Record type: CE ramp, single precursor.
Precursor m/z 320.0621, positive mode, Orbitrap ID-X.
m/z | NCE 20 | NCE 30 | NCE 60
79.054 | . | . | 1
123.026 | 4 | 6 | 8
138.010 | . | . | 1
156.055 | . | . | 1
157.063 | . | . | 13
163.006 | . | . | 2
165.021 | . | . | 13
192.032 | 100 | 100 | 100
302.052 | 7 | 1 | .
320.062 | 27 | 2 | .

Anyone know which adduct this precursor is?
[M+H]+
Based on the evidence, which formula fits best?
C15H14ClN3OS
Tentative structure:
OC(CCNc1ncnc2ccc(Cl)cc12)c1ccsc1
